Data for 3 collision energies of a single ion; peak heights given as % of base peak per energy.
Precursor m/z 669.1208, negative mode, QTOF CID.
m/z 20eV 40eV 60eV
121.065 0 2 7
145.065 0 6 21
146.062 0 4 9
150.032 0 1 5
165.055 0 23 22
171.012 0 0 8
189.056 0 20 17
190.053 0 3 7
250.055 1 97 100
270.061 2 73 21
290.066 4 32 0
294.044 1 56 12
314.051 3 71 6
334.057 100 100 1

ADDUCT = [2M-H]-
FRAGMENTS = 334.057 C13H14F2NO5S-; 294.044 C13H12NO5S-; 270.061 C12H13FNO3S-
FORMULA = C13H15F2NO5S
SMILES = COc1cc(S(=O)(=O)NC2(C)CC(F)(F)C2)ccc1C(=O)O
